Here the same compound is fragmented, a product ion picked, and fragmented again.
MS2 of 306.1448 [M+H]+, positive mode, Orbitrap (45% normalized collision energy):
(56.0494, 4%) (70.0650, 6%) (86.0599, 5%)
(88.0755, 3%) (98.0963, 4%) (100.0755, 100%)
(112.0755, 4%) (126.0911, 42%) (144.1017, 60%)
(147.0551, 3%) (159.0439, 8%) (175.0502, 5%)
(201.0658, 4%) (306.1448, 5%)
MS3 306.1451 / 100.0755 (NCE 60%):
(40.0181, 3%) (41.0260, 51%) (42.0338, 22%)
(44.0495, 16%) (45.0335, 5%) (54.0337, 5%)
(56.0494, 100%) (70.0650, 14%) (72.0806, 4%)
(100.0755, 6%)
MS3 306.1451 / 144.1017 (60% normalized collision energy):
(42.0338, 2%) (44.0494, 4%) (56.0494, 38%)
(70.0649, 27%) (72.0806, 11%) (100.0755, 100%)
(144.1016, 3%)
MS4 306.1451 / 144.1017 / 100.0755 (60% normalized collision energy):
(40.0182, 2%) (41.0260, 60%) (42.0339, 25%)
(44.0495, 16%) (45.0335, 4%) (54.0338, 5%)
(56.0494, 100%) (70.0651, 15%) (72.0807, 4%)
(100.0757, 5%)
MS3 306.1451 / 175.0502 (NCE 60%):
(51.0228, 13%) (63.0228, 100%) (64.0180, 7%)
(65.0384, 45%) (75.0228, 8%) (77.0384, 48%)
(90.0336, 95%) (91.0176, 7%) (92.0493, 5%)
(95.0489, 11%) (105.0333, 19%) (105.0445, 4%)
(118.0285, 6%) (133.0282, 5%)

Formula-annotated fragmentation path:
C15H20N3O4+, minus C10H10N2O3 gives C5H10NO+
C15H20N3O4+, minus C8H6N2O2 gives C7H14NO2+, minus C2H4O gives C5H10NO+
C15H20N3O4+, minus C6H13NO2 gives C9H7N2O2+
FORMULA: C15H19N3O4
SMILES: c1cc(OCC(O)CN2CCOCC2)ccc1-c1nnco1
